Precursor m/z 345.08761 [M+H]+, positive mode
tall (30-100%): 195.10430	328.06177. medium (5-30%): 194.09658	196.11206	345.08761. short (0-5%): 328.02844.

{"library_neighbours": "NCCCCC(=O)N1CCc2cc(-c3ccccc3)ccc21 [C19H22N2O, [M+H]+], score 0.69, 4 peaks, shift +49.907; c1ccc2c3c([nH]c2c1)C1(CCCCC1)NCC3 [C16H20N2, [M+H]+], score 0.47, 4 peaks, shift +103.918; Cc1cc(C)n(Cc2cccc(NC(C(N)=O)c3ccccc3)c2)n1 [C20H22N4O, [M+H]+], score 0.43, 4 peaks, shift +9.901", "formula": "C15H15F3N2O2S", "neutral_losses": "H3N (ammonia) to 328.06177", "groups": "primary amine, sulfonamide, benzene ring, trifluoromethyl", "smiles": "N(C(c1ccccc1)C(N)c1ccccc1)S(=O)(=O)C(F)(F)F", "instrument": "Orbitrap ID-X", "collision_energy": "NCE 15%"}
